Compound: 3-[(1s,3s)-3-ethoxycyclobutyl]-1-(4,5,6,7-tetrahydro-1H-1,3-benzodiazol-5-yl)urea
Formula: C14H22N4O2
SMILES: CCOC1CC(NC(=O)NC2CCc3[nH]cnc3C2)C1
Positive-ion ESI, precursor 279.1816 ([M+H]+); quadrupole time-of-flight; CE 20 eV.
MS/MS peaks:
strong (>30%): 164.0828 [C8H10N3O+] 279.1823 [C14H23N4O2+]
medium (5-30%): 121.0767 [C7H9N2+] 116.1076 [C6H14NO+] 99.0811 [C6H11O+] 138.1034 [C7H12N3+]
